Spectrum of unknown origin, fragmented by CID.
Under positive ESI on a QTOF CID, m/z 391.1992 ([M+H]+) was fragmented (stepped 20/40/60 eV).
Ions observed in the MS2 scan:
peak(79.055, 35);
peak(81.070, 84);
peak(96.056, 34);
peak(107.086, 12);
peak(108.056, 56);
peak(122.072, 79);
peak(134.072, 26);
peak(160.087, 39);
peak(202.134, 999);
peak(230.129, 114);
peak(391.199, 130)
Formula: C20H22N8O
Smiles: O=C(Nc1cnn(-c2ncccn2)c1)C1CC2CCCCC2N1c1ncccn1
